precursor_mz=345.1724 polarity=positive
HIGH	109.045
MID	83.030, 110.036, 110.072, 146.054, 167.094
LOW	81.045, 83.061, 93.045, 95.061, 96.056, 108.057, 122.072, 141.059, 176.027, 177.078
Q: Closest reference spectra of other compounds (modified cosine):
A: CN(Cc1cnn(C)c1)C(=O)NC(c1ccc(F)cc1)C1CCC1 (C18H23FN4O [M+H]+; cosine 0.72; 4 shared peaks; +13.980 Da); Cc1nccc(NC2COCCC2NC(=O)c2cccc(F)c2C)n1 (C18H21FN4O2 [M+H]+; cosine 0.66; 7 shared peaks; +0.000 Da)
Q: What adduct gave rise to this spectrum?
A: [M+H]+
Q: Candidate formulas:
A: C18H21FN4O2 (+0.8 ppm), C15H30F2O2S2 (-1.2 ppm), C14H26F2O7 (+1.3 ppm); 53 CHNOPSFCl formulas within 10 ppm
Q: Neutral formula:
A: C18H21FN4O2
Q: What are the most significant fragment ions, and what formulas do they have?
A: 146.054 C10H7F+; 109.045 C7H6F+; 96.056 C4H6N3+; 93.045 C5H5N2+
Q: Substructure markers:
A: 109.045 = fluorobenzyl
Q: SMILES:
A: c1c(NC(=O)C(C)CCc2ccc(F)cc2)nn2c1C(=O)N(C)CC2
Q: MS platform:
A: Bruker timsTOF Pro 2
Q: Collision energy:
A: 60 eV
Q: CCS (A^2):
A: 175.2
